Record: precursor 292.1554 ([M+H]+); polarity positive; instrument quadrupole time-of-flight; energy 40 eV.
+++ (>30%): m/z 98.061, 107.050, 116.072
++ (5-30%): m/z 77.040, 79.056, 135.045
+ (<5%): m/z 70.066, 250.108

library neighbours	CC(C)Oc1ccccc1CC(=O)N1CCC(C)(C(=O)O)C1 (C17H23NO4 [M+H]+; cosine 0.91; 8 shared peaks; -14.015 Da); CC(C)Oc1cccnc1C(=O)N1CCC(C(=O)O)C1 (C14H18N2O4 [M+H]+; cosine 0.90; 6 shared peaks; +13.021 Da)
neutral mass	291.1471
formula	C16H21NO4
smiles	CC(C)Oc1ccccc1CC(=O)N1CCC(C(=O)O)C1
